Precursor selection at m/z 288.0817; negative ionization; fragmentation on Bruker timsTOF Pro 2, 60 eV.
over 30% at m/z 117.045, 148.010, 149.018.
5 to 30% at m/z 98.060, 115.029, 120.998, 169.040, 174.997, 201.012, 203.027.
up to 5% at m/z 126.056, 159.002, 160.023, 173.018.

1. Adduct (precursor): [M-H]-
2. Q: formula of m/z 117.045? C7H5N2-
3. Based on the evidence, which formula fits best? C14H15N3O2S
4. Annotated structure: CCN1CC(C(=O)Nc2ccc3scnc3c2)CC1=O
